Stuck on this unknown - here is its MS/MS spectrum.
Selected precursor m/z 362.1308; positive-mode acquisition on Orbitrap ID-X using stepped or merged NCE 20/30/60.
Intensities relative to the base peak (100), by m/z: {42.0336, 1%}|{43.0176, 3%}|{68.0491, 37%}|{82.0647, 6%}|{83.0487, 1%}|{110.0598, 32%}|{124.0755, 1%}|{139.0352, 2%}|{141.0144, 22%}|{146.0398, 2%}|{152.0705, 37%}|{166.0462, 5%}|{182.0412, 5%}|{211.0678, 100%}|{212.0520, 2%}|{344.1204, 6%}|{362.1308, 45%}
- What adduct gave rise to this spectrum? [M+H]+
- Neutral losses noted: H2O (water) to 344.1204
- Which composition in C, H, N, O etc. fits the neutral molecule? C18H17F2N3O3
- Candidate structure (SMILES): Cc1noc(C)c1CCC(=O)NCc1cc(-c2ccc(F)cc2F)on1
